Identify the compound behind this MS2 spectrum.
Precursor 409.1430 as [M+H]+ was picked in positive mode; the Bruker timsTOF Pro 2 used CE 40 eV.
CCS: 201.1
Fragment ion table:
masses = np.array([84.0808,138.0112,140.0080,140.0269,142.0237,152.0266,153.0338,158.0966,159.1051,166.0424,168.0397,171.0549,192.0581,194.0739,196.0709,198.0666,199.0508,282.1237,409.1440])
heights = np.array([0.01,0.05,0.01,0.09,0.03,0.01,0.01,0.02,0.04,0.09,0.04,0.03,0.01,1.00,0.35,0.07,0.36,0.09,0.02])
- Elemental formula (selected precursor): C22H22ClN4O2+
- State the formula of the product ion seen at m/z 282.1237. C16H16N3O2+
- Lost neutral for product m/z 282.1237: C6H6ClN
- Molecular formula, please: C22H21ClN4O2
- Functional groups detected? amide; aniline nitrogen; benzene ring; pyridine; piperidine; aryl chloride
- Any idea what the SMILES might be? O=C(NC1CCCN(c2ccccc2Cl)C1)c1ccc(-c2ccncc2)[nH]c1=O
